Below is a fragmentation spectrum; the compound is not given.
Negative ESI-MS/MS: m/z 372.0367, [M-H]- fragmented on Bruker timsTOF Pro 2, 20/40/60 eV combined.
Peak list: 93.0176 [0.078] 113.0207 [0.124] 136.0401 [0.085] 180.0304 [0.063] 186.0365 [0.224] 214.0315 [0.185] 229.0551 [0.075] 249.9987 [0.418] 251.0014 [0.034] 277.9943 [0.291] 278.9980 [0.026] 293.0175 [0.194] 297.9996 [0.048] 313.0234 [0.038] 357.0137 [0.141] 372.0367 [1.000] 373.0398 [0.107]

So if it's [M-H]-, the molecule itself is 372.0367 + 1.0073 = 373.0440 Da.
161 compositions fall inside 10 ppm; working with C15H13F2NO6S (+2.2 ppm; RDBE 9).
Product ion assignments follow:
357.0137 C14H9F2NO6S-, loss of a methyl radical (CH3)
313.0234 C13H9F2NO4S-, loss of C2H3O2
297.9996 C12H6F2NO4S-, loss of C3H6O2
180.0304 C8H6NO4-, loss of C7H6F2O2S
136.0401 C7H6NO2-, loss of C8H6F2O4S
113.0207 C6H3F2-, loss of C9H9NO6S
These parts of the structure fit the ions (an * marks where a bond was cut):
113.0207 *c1c(F)cccc1F
Everything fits 3-(2,6-difluorobenzenesulfonamido)-4,5-dimethoxybenzoic acid, C15H13F2NO6S, SMILES COc1cc(C(=O)O)cc(NS(=O)(=O)c2c(F)cccc2F)c1OC.
